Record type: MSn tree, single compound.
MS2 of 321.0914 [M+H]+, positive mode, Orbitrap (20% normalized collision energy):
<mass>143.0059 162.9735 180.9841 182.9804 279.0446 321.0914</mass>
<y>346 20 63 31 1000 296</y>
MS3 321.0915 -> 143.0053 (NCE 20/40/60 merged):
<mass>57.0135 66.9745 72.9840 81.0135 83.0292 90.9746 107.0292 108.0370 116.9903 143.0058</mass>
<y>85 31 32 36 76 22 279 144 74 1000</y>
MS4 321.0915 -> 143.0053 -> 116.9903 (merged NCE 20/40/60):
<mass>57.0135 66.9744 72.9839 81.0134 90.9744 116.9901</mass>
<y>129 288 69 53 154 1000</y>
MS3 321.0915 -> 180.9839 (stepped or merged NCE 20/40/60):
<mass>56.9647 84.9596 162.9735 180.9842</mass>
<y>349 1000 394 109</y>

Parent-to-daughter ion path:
C15H15ClFN4O+ -(C8H10N4O)-> C7H5ClF+ -(C2H2)-> C5H3ClF+
Which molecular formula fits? C15H14ClFN4O. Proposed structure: c1(Cn2cnc3c(cnn3C(C)C)c2=O)cccc(Cl)c1F.
